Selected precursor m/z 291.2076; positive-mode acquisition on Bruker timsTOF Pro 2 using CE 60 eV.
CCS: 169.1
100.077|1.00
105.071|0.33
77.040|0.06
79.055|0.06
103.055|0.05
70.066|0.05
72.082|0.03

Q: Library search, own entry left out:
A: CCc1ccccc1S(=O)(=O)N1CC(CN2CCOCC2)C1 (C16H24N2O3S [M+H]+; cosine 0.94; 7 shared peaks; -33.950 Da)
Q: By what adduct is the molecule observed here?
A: [M+H]+
Q: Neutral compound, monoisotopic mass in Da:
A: 290.1994
Q: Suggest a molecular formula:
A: C17H26N2O2
Q: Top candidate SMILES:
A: CCC(Cc1ccc(C)cc1)NC(=O)CN1CCOCC1
Q: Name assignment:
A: N-[1-(4-methylphenyl)butan-2-yl]-2-(morpholin-4-yl)acetamide
